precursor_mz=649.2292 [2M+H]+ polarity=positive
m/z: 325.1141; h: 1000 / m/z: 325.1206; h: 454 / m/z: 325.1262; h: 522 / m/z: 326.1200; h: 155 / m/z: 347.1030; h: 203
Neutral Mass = 324.1110
Formula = C18H16N2O4
Instrument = Bruker timsTOF Pro 2
Collision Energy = 40 eV
Ccs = 235.7
